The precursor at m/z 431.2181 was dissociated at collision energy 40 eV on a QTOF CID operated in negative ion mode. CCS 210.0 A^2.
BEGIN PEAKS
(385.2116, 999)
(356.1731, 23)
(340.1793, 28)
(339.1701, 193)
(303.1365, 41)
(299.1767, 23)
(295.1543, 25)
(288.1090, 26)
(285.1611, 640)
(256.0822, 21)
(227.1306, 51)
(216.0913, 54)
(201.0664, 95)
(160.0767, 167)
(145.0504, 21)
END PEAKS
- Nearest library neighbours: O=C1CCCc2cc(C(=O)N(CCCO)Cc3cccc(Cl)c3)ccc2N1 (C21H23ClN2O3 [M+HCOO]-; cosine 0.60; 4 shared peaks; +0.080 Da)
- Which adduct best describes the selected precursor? [M+HCOO]-
- Which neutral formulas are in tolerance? C22H30N2O4 (-1.7 ppm), C13H32FN6O4P (-2.0 ppm), C15H35FN4O2S2 (+3.5 ppm), C16H32F2N2O6 (-7.6 ppm), C11H30N8O7 (-10.0 ppm); 58 CHNOPSFCl formulas within 10 ppm
- Chemical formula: C22H30N2O4
- Formula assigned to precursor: C23H31N2O6-
- SMILES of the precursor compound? COc1ccc2c(c1)c(C(=O)NCC1(O)CCOC1)c(C)n2C1CCCCC1
